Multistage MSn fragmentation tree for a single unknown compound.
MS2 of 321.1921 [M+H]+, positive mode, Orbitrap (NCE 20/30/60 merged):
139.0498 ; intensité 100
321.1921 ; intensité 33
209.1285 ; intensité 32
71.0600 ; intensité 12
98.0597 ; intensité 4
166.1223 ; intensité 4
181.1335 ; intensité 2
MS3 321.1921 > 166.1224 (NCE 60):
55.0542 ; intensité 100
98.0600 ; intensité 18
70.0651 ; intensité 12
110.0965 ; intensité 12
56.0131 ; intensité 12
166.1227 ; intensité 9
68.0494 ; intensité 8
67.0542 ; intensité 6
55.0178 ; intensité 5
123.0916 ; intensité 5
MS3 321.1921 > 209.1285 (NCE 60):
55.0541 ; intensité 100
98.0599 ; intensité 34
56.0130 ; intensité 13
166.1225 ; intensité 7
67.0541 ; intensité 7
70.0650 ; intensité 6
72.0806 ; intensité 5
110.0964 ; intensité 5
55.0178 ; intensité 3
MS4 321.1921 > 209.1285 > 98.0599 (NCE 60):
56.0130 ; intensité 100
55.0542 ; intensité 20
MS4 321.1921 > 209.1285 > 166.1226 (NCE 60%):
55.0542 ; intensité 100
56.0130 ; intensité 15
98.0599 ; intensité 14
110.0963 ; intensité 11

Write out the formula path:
C16H25N4O3+ -(C6H9N3O2)-> C10H16NO+
C16H25N4O3+ -(C5H8N2O)-> C11H17N2O2+ -(C6H9NO)-> C5H8NO+
C16H25N4O3+ -(C5H8N2O)-> C11H17N2O2+ -(CHNO)-> C10H16NO+
What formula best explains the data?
C16H24N4O3
What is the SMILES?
COc1nn(C)cc1C(=O)N1CCC(C(=O)N2CCCC2)CC1
